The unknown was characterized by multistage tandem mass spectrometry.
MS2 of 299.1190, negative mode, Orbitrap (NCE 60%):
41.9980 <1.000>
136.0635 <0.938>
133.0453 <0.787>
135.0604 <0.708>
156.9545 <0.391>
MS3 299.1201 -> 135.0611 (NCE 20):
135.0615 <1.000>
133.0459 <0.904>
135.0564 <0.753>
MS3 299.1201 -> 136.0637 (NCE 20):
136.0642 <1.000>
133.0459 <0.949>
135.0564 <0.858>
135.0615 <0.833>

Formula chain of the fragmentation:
C17H16FN2O2- -(C8H8N2O2)-> C9H8F-
C17H16FN2O2- -(C10H8FO)-> C7H8N2O-
Adduct	[M-H]-
Formula	C17H17FN2O2
Smiles	O=C(Nc1noc2c1CCCC2)C1CC1c1ccc(F)cc1
